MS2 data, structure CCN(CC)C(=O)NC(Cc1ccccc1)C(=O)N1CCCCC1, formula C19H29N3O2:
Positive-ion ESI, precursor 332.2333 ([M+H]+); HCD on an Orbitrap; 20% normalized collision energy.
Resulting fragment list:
86.0960 : 152
100.0754 : 266
219.1488 : 1000
247.1436 : 962
259.1437 : 32
